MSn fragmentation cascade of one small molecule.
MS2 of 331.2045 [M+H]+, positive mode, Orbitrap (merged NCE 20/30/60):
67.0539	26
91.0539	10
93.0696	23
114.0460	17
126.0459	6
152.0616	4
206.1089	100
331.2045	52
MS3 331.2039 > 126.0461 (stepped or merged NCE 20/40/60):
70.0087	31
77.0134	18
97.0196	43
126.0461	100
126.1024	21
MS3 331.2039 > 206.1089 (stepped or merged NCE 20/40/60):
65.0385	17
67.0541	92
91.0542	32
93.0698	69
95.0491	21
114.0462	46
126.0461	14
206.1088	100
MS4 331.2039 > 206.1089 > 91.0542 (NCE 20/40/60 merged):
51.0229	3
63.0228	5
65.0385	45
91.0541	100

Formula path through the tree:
C17H24FN6+ -(C12H19N3)-> C5H5FN3+
C17H24FN6+ -(C6H11N3)-> C11H13FN3+ -(C4H6FN3)-> C7H7+
FORMULA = C17H23FN6
SMILES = CC(C)(C)c1cn(C2CC3CCC(C2)N3c2ncncc2F)nn1
